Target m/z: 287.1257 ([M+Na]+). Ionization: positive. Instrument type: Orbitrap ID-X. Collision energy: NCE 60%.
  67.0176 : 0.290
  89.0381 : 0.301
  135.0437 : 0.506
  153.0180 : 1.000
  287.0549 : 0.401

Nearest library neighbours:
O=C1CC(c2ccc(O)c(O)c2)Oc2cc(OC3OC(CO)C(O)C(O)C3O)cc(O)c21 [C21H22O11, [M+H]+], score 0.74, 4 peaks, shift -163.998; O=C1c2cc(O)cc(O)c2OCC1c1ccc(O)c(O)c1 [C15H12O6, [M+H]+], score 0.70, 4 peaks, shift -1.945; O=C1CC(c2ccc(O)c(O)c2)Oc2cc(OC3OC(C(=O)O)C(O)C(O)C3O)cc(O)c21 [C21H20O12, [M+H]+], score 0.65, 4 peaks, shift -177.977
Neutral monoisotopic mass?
264.1362
Which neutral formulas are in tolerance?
C15H20O4 (+1.2 ppm), C8H20N6O2S (-1.4 ppm), C13H22F2OS (+2.0 ppm), C12H21FO5 (-3.1 ppm), C10H21ClN4O2 (+4.5 ppm); 7 CHNOPSFCl formulas within 5 ppm
Suggest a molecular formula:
C15H20O4
Calculated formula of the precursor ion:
C15H20NaO4+
Major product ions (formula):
135.0437 C8H7O2+; 89.0381 C7H5+; 67.0176 C4H3O+
Into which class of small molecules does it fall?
Terpene lactones
NP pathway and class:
Terpenoids > Sesquiterpenoids > Secogermacrane sesquiterpenoids
Q: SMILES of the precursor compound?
C1(CC=C(C)CC2CC(C)C(=O)O2)COC(=O)C1=C
Identify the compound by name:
(4R)-3-methylidene-4-[(E)-3-methyl-4-(4-methyl-5-oxooxolan-2-yl)but-2-enyl]oxolan-2-one
Which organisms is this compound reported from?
Anthemis pseudocotula, Anthemis indurata and 3 more
